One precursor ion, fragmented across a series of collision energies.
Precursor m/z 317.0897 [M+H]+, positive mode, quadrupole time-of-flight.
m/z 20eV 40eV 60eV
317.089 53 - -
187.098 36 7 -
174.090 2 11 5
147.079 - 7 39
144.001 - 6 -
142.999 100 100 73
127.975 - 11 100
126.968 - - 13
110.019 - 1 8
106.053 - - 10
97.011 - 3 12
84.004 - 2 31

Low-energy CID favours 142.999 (C6H7S2+), whereas high-energy CID favours 127.975 (C5H4S2+).
1. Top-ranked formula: C15H16N4S2
2. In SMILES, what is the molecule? CSc1ccc(CNc2cccc(-c3n[nH]c(C)n3)c2)s1
